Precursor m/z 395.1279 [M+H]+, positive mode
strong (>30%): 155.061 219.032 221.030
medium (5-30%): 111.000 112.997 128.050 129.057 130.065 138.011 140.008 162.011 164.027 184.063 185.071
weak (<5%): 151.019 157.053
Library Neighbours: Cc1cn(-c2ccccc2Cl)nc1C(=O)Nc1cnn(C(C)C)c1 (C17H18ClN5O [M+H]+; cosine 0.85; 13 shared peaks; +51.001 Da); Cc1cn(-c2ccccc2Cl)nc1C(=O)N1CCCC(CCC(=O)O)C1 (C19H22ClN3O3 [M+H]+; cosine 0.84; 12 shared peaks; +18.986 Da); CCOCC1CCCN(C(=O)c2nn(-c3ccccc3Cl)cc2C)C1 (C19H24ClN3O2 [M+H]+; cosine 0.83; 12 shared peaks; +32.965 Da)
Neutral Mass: 394.1197
Formula: C21H19ClN4O2
Precursor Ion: C21H20ClN4O2+
Fragments: 219.032 C11H8ClN2O+; 185.071 C11H9N2O+; 155.061 C10H7N2+
Smiles: c1c(NC(=O)c2nn(-c3ccccc3Cl)cc2C)ccc2c1CCCC(=O)N2
Instrument: Bruker timsTOF Pro 2
Collision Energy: 60 eV
Ccs: 210.3
